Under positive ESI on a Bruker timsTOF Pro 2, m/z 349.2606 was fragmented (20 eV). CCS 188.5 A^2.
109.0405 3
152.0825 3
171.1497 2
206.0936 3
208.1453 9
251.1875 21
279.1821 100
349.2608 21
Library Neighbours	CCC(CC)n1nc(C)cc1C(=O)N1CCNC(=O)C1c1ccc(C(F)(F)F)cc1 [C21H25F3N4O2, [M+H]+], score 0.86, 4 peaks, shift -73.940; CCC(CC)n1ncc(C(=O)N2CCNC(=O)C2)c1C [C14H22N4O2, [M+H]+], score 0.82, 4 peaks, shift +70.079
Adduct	[M+H]+
Candidate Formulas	C19H32N4O2 (+2.3 ppm), C17H37N2O3P (-2.5 ppm), C14H30F2N8 (-8.1 ppm), C17H31F3N4 (+9.3 ppm); 13 CHNOPSFCl formulas within 10 ppm
Formula	C19H32N4O2
Smiles	CCC(CC)n1nc(C)cc1C(=O)N1CCN(CC(C)C)C(=O)C1C
